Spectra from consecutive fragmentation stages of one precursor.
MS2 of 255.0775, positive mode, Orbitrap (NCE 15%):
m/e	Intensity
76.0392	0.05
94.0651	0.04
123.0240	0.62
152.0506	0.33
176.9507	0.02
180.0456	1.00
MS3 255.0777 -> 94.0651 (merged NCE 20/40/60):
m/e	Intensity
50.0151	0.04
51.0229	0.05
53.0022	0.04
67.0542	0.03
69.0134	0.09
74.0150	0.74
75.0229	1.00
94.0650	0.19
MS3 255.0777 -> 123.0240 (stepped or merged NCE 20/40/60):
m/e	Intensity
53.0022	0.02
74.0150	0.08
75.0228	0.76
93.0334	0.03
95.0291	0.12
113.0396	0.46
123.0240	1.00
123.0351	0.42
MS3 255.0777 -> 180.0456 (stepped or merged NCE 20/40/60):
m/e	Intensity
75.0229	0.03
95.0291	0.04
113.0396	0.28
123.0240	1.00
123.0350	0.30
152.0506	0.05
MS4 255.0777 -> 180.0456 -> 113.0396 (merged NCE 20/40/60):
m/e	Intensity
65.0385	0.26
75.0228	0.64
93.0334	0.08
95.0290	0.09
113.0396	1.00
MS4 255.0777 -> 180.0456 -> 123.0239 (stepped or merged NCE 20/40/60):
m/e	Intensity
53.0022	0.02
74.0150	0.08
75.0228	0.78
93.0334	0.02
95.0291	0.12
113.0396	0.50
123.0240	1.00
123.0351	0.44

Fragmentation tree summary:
C11H12FN2O4+ -(C5H4FNO4)-> C6H8N+
C11H12FN2O4+ -(C4H8N2O3)-> C7H4FO+
C11H12FN2O4+ -(C2H5NO2)-> C9H7FNO2+ -(C2H3NO)-> C7H4FO+
Adduct	[M+H]+
Formula	C11H11FN2O4
Smiles	O=C(O)CNC(=O)CNC(=O)c1ccc(F)cc1
